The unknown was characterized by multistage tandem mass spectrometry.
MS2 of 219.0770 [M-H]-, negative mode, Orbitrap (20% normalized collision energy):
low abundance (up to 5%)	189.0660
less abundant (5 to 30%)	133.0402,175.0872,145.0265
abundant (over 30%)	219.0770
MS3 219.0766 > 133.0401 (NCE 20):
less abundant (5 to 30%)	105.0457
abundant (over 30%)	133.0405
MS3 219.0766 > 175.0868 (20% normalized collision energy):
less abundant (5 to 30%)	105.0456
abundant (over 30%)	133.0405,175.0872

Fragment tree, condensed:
C11H11N2O3- -(C4H6O2)-> C7H5N2O-
C11H11N2O3- -(CO2)-> C10H11N2O-
Formula: C11H12N2O3
Smiles: O=C(O)C1CC(=O)N(Cc2ccccn2)C1
